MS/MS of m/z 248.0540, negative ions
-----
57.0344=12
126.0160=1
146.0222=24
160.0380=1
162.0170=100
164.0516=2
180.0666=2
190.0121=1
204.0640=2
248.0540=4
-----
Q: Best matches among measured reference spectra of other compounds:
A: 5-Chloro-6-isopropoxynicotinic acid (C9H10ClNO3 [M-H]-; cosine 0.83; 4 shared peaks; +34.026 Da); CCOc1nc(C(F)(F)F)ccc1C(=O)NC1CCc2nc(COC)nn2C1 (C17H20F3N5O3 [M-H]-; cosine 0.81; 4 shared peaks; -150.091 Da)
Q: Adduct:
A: [M-H]-
Q: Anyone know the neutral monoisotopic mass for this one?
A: 249.0613
Q: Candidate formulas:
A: C10H10F3NO3 (0.0 ppm), C8H7N7O3 (+1.0 ppm), C6H9F2N7S (+1.8 ppm), C8H15N3O2S2 (+2.8 ppm), C13H9F2NO2 (+4.6 ppm); 11 CHNOPSFCl formulas within 5 ppm
Q: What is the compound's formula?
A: C10H10F3NO3
Q: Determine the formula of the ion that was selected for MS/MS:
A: C10H9F3NO3-
Q: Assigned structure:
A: CC(C)Oc1nc(C(F)(F)F)ccc1C(=O)O
Q: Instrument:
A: Orbitrap ID-X
Q: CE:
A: 15% (normalized)
